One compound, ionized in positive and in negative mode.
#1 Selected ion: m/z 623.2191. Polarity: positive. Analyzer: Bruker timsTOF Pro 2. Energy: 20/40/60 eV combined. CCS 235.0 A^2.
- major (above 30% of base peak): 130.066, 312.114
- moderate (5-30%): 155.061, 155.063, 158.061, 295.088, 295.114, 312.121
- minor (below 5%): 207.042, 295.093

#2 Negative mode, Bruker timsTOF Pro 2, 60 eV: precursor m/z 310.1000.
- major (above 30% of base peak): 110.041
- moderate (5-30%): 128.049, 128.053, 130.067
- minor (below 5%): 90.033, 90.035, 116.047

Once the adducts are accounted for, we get 311.1059 from 623.2191 as [2M+H]+; 311.1073 from 310.1000 as [M-H]-.
formula	C17H14FN3O2
fragments	from the [M-H]- precursor, 130.067 C9H8N-; 128.049 C9H6N-; 110.041 C6H5FN-
smiles	NC(=O)c1cc(NC(=O)Cc2c[nH]c3ccccc23)ccc1F
